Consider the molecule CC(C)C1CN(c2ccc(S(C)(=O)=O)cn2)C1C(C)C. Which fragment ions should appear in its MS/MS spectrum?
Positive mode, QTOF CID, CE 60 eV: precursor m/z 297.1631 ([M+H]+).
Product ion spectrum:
#|M/Z|RA %|label
1|106.0528|100|C6H6N2+
2|78.0339|25|C5H4N+
3|185.0387|12|
4|79.0415|12|C5H5N+
5|94.0526|8|C5H6N2+
6|105.0450|7|C6H5N2+
7|119.0611|3|
8|93.0447|2|C5H5N2+
